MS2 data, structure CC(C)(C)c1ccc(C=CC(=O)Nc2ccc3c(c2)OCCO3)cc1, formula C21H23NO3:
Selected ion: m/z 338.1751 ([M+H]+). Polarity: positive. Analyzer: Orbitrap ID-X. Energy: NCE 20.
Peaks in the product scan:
57.0699(0.03)  131.0492(0.04)  152.0707(0.08)  161.1326(0.05)  187.1120(0.09)  204.0659(0.02)  282.1129(0.05)  338.1750(1.00)
